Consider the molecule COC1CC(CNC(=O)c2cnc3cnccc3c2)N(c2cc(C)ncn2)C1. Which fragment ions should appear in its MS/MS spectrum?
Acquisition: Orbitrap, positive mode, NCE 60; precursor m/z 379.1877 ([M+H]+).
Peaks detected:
m/z = 174.103, I = 1.000, assignment = C10H12N3+
m/z = 157.039, I = 0.836, assignment = C9H5N2O+
m/z = 134.071, I = 0.694, assignment = C7H8N3+
m/z = 82.065, I = 0.420, assignment = C5H8N+
m/z = 147.055, I = 0.342, assignment = C8H7N2O+
m/z = 129.044, I = 0.281, assignment = C8H5N2+
m/z = 206.129, I = 0.228, assignment = C11H16N3O+
m/z = 151.074, I = 0.198, assignment = C7H9N3O+
m/z = 122.071, I = 0.189, assignment = C6H8N3+
m/z = 110.071, I = 0.184, assignment = C5H8N3+
m/z = 166.097, I = 0.165, assignment = C8H12N3O+
m/z = 160.087, I = 0.142, assignment = C9H10N3+
